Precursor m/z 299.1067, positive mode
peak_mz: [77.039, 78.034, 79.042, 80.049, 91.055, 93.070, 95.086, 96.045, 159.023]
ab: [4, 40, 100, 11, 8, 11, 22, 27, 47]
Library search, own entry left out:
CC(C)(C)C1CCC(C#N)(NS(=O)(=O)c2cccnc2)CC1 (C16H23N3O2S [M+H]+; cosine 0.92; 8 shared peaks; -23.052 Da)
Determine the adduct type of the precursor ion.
[M+H]+
What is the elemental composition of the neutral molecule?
C13H18N2O4S
Annotate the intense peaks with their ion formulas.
95.086 C7H11+; 79.042 C5H5N+; 78.034 C5H4N+
Substructure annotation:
carboxylic acid; sulfonamide; pyridine
What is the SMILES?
S(=O)(=O)(NCC1CCC(C(=O)O)CC1)c1cccnc1
Which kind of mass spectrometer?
Bruker timsTOF Pro 2
Which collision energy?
60 eV
Collision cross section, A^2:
164.0
